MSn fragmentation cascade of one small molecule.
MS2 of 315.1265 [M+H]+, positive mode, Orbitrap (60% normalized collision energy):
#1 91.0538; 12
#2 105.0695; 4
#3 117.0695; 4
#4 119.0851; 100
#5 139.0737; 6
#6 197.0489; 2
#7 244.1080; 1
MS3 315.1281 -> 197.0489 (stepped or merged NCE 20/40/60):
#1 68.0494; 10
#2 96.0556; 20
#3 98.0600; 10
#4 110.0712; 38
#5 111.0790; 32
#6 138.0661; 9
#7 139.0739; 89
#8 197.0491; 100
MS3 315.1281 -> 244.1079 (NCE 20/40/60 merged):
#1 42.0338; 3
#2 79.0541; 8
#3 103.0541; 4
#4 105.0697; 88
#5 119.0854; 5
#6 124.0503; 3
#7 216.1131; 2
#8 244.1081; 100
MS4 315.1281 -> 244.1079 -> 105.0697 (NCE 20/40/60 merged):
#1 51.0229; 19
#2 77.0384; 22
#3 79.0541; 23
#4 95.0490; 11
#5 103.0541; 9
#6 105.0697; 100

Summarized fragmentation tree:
C16H19N4OS+ -(C9H10)-> C7H9N4OS+
State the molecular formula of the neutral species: C16H18N4OS. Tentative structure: Cc1c(C)n2c(SCc3cc(C)ccc3C)n[nH]c2nc1=O.
